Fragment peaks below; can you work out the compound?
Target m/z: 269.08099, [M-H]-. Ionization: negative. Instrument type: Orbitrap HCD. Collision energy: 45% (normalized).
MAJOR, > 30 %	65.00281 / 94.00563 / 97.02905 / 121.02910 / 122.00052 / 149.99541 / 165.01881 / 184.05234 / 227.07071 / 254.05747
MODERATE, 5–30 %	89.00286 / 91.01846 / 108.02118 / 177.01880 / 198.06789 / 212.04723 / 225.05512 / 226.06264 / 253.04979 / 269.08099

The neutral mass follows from [M-H]- as 269.08099 + 1.0073 = 270.0883 Da.
With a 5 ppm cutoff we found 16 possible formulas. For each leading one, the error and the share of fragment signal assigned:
C10H15N4O3P +0.3 ppm, 68%
C9H11FN6O3 +2.2 ppm, 68%
C16H14O4 -3.5 ppm, 100%
C7H16FN4O4P -3.9 ppm, 79%
Most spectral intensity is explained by C16H14O4; it sits at -3.5 ppm with RDBE 10.
Subformula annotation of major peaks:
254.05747 C15H10O4-, loss of a methyl radical (CH3)
184.05234 C12H8O2-, loss of C4H5O2
165.01881 C8H5O4-, loss of C8H8
149.99541 C7H2O4-, loss of C9H11
122.00052 C6H2O3-, loss of C10H11O
121.02910 C7H5O2-, loss of C9H8O2
97.02905 C5H5O2-, loss of C11H8O2
Assign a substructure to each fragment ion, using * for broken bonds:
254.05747 *Oc1cc(O)cc2c1C(=O)CC(c1ccccc1)O2
165.01881 *Oc1cc(O)cc(OC)c1C(*)=O
121.02910 *c1cc(O)cc(OC)c1*
Biosynthetic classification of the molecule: Shikimates and Phenylpropanoids / Flavonoids / Flavanones
It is Alpinetin, C16H14O4; SMILES string COc1cc(O)cc2c1C(=O)CC(c1ccccc1)O2.
Exact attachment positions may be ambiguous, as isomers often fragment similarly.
